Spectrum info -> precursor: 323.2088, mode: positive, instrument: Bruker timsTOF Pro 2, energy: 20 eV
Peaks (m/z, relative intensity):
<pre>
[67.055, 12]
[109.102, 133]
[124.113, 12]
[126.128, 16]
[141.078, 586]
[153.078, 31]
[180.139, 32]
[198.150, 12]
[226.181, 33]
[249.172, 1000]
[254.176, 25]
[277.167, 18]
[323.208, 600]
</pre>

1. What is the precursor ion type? [M+H]+
2. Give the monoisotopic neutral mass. 322.2005
3. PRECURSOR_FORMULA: C16H27N4O3+
4. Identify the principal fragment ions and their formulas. 249.172 C13H21N4O+; 141.078 C5H9N4O+; 109.102 C8H13+
5. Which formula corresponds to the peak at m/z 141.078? C5H9N4O+
6. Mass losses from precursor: C3H6O2 (C3H6O2 (methyl acetate or propionic acid)) to 249.172
7. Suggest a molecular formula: C16H26N4O3
8. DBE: 6
9. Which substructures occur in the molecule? ester; amide
10. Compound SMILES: O=C(OCC)C(NC(=O)C(C)n1cncn1)C1CCCCCC1
